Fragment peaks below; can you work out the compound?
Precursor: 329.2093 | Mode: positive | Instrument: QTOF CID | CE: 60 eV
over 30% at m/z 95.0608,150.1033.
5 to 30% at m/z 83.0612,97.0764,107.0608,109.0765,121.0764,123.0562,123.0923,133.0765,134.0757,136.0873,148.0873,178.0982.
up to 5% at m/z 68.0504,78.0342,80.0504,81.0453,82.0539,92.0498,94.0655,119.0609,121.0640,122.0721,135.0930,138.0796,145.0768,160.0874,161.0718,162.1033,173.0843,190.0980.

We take [M+H]+, so the intact neutral weighs 329.2093 - 1.0073 = 328.2020 Da.
For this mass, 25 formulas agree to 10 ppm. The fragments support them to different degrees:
C14H25FN6O2 -0.8 ppm, 86%
C15H29N4O2P -2.4 ppm, 86%
C17H24N6O +2.6 ppm, 88%
Most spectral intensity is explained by C17H24N6O; it sits at +2.6 ppm with RDBE 9.
Assigned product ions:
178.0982 C9H12N3O+, loss of C8H13N3
150.1033 C8H12N3+, loss of C9H13N3O
136.0873 C7H10N3+, loss of C10H15N3O
123.0923 C7H11N2+, loss of C10H14N4O
109.0765 C6H9N2+, loss of C11H16N4O
95.0608 C5H7N2+, loss of C12H18N4O
83.0612 C4H7N2+, loss of C13H18N4O
Identified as (5R,6R)-1-cyclopropyl-6-(1-methyl-1H-imidazol-2-yl)-5-{[(4-methyl-1H-pyrazol-3-yl)methyl]amino}piperidin-2-one (C17H24N6O); SMILES: Cc1c[nH]nc1CNC1CCC(=O)N(C2CC2)C1c1nccn1C
